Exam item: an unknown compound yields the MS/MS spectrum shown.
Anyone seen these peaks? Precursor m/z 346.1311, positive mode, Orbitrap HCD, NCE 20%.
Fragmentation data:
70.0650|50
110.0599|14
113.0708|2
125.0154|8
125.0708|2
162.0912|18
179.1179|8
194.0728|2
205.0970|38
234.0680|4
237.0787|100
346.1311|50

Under [M+H]+, neutral M equals 346.1311 - 1.0073 = 345.1238 Da.
Taking C18H20ClN3O2 from the 32 candidates at 5 ppm (-1.7 ppm error, RDBE 10).
Going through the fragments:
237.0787 C12H14ClN2O+, loss of C6H7NO
205.0970 C11H13N2O2+, loss of C7H8ClN
179.1179 C10H15N2O+, loss of C8H6ClNO
162.0912 C10H12NO+, loss of C8H9ClN2O
125.0154 C7H6Cl+, loss of C11H15N3O2; chlorobenzyl
110.0599 C6H8NO+, loss of C12H13ClN2O
70.0650 C4H8N+, loss of C14H13ClN2O2; pyrrolinium (proline/pyrrolidine immonium)
Fragment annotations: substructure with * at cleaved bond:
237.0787 *C1CCN(C(=O)NCc2ccc(Cl)cc2)C1
205.0970 *C(=O)N1CCC(Oc2ccc(C)cn2)C1
179.1179 *N1CCC(Oc2ccc(C)cn2)C1
162.0912 *CCC(C*)Oc1ccc(C)cn1
Spectrum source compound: Cc1ccc(OC2CCN(C(=O)NCc3ccc(Cl)cc3)C2)nc1, C18H20ClN3O2.
